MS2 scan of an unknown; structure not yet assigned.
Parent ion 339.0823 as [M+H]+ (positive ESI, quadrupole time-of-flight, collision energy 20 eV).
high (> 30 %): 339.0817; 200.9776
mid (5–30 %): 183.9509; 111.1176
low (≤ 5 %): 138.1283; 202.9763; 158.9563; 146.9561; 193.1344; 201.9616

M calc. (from [M+H]+): 339.0823 - 1.0073 = 338.0750 Da
Elemental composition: C14H19BrN4O, +2.4 ppm, RDBE 7.
Assign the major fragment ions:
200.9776 C5H6BrN4+, loss of C9H14O
111.1176 C8H15+, loss of C6H5BrN4O
Which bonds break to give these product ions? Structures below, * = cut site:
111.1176 *C1CC(C)CC(C)C1
On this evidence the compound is 3-[(4-bromo-1H-pyrazol-1-yl)methyl]-5-(3,5-dimethylcyclohexyl)-1,2,4-oxadiazole (C14H19BrN4O), SMILES CC1CC(C)CC(c2nc(Cn3cc(Br)cn3)no2)C1.
